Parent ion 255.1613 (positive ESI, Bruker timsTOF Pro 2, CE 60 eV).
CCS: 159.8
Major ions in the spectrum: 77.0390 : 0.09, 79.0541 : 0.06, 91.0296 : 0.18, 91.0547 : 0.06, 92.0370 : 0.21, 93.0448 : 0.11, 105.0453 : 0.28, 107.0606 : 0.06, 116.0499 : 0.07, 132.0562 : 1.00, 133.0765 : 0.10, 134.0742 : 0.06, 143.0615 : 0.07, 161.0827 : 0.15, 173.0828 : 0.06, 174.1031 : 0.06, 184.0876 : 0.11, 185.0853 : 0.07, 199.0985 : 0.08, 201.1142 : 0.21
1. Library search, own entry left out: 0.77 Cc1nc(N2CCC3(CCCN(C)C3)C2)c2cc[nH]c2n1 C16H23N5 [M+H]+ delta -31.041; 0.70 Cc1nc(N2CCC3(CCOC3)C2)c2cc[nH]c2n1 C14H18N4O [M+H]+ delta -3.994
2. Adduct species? [M+H]+
3. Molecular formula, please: C15H18N4
4. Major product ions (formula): 201.1142 C11H13N4+; 199.0985 C11H11N4+; 184.0876 C11H10N3+; 173.0828 C9H9N4+; 161.0827 C8H9N4+; 132.0562 C7H6N3+; 91.0547 C7H7+; 77.0390 C6H5+
5. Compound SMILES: c12cc[nH]c1nc(C)nc2N1CC2CC=CCC2C1
